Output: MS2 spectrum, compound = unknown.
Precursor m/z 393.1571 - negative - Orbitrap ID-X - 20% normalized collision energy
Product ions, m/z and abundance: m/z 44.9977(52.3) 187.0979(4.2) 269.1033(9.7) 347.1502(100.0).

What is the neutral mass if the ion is [M+HCOO]-? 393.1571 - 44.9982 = 348.1589 Da.
Elemental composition C20H20N4O2 (+0.8 ppm, RDBE 13), picked from 31 formulas within 5 ppm.
Fragment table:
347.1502 C20H19N4O2-, loss of formic acid from the adduct (CH2O2)
269.1033 C14H13N4O2-, loss of C7H8O2
Pieces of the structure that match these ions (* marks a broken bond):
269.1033 *C(=O)CCC(=O)NCc1cccnc1-c1cnn(C)c1
In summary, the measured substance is C(CC(=O)c1ccccc1)C(=O)NCc1cccnc1-c1cnn(C)c1, of composition C20H20N4O2.
